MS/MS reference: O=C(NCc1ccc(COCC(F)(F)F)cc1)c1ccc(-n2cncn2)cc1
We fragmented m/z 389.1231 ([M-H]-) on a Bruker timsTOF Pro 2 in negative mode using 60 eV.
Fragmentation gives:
{68.0256, 40%}[C2H2N3-] {68.9963, 100%}[CF3-] {99.0061, 19%}[C2H2F3O-] {116.0513, 35%} {117.0427, 3%} {117.0467, 9%} {143.0488, 20%} {144.0564, 80%}[C8H6N3-]
